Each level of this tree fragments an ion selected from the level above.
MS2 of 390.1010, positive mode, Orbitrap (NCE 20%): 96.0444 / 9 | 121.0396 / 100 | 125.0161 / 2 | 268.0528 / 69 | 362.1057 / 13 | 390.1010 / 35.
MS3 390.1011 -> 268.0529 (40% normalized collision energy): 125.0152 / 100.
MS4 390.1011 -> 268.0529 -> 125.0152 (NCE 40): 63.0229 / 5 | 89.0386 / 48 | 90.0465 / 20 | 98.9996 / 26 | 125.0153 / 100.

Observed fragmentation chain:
C22H17ClN3O2+ -(C6H6N2O)-> C16H11ClNO+ -(C9H5NO)-> C7H6Cl+
State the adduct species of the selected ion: [M+H]+
Based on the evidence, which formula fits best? C22H16ClN3O2
Structure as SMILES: O=C(Nc1ccncc1)C(=O)c1cn(Cc2ccc(Cl)cc2)c2ccccc12
Any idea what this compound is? Indibulin
